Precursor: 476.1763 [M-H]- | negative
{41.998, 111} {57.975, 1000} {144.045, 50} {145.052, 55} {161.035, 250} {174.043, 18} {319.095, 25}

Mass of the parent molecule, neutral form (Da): 477.1835. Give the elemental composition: C25H27N5O3S. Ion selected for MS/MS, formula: C25H26N5O3S-. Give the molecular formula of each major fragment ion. 41.998 CNO-. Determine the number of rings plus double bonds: 15. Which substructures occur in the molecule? amide, methoxy, benzene ring, indole. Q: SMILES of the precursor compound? N(C(=O)c1nnc(CC(C)C)s1)c1cccc(C(=O)NCCc2c[nH]c3ccc(OC)cc23)c1. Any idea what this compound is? N-(3-{[2-(5-METHOXY-1H-INDOL-3-YL)ETHYL]CARBAMOYL}PHENYL)-5-(2-METHYLPROPYL)-1,3,4-THIADIAZOLE-2-CARBOXAMIDE. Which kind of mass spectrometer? Orbitrap ID-X. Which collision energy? NCE 60%.
